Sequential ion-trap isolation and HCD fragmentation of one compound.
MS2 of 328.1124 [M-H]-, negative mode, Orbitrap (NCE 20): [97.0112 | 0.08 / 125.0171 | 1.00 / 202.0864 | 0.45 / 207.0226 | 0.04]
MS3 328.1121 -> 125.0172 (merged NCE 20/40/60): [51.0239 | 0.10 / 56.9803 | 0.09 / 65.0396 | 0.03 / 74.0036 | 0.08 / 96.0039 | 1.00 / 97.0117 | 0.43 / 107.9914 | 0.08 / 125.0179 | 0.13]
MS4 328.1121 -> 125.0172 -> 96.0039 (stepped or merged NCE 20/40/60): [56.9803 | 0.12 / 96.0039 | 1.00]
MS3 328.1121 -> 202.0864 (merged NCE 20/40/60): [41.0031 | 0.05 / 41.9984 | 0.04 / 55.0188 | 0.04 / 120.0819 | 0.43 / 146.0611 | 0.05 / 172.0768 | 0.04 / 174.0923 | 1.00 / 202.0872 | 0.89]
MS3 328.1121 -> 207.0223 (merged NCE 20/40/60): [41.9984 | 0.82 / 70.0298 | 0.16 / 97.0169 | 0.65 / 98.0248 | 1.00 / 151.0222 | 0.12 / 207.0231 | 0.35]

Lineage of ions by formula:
C17H18N3O2S- -(C12H13NO2)-> C5H5N2S- -(HN2)-> C5H4S-
C17H18N3O2S- -(C5H6N2S)-> C12H12NO2-
C17H18N3O2S- -(C8H11N)-> C9H7N2O2S-
Formula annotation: C17H19N3O2S. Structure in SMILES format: Cc1ccc(NC(=O)CCC(=O)NN=Cc2cccs2)cc1C.
